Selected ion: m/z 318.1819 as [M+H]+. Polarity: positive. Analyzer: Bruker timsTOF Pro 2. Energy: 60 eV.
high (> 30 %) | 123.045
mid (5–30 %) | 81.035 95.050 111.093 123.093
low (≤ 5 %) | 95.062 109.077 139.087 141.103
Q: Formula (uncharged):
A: C17H23N3O3
Q: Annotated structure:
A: Cc1cc(C(=O)NC2CCOC2c2c(C)nn(C)c2C)c(C)o1
